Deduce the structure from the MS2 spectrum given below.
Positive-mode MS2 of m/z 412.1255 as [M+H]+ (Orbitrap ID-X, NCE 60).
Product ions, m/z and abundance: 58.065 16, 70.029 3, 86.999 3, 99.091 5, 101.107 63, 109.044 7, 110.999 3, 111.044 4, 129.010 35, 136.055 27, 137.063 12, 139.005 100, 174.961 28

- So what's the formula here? C19H23ClFN3O2S
- What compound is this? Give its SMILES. CN1CCN(C(CNS(=O)(=O)c2ccc(Cl)cc2)c2ccc(F)cc2)CC1
